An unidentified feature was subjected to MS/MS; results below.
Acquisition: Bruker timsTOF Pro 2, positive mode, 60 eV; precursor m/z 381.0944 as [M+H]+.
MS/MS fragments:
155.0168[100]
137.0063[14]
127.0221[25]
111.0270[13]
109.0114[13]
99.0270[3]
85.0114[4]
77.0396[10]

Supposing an [M+H]+ ion, M works out to 381.0944 - 1.0073 = 380.0871 Da.
Mass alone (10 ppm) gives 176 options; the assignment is C17H20N2O4S2, error +1.8 ppm, RDBE 9.
Reading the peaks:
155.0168 C7H7O2S+, loss of C10H14N2O2S
137.0063 C7H5OS+, loss of C10H16N2O3S
127.0221 C6H7OS+, loss of C11H14N2O3S
111.0270 C6H7S+, loss of C11H14N2O4S
109.0114 C6H5S+, loss of C11H16N2O4S
85.0114 C4H5S+, loss of C13H16N2O4S
77.0396 C6H5+, loss of C11H16N2O4S2; phenyl
Substructures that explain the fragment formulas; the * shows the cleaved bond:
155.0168 *Cc1cc(C(=O)O)sc1C
137.0063 *Cc1cc(C(*)=O)sc1C
127.0221 *C(=O)c1cc(*)c(C)s1
111.0270 *Cc1cc(*)sc1C
The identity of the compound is Cc1sc(C(=O)O)cc1CN1CCN(S(=O)(=O)c2ccccc2)CC1, formula C17H20N2O4S2.
